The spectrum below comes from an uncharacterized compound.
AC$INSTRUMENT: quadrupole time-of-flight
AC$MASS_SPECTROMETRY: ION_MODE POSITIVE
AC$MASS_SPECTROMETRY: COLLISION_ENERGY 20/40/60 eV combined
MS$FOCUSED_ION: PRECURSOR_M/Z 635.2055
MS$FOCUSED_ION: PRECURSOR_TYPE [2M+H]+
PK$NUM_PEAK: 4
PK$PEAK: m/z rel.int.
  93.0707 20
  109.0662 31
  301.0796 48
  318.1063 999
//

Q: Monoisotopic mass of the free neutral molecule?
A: 317.0987
Q: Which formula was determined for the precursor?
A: C26H29F6N6O6+
Q: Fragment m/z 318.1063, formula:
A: C13H15F3N3O3+
Q: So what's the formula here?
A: C13H14F3N3O3
Q: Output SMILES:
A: O=C1CCC2CN(C(=O)c3coc(C(F)(F)F)n3)CCC2N1
